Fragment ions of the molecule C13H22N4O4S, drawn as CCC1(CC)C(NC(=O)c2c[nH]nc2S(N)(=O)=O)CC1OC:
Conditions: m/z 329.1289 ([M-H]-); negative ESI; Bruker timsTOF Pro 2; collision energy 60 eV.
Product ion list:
77.966	100	NO2S-
146.003	29	C3H4N3O2S-
127.992	13	C3H2N3OS-
67.031	6	C3H3N2-
215.026	4	C6H7N4O3S-
136.051	4	C6H6N3O-
65.016	3	C3HN2-
92.026	2	C4H2N3-
108.020	2	C4H2N3O-
171.983	2	C4H2N3O3S-
CCS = 174.9
